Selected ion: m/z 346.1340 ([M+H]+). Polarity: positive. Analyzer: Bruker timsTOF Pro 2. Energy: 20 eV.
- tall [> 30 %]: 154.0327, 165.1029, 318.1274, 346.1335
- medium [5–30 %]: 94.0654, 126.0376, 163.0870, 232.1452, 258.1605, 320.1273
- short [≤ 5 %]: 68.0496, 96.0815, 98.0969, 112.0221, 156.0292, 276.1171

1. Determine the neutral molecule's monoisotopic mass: 345.1259
2. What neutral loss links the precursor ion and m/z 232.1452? C3H2N2OS
3. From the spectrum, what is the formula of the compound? C16H19N5O2S
4. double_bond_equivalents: 10
5. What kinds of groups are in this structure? amide, aniline nitrogen, pyridine, pyrrolidine
6. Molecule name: 2-(pyrrolidin-1-yl)-3-{[1-(1,2,3-thiadiazole-5-carbonyl)pyrrolidin-3-yl]oxy}pyridine
7. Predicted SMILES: O=C(c1cnns1)N1CCC(Oc2cccnc2N2CCCC2)C1
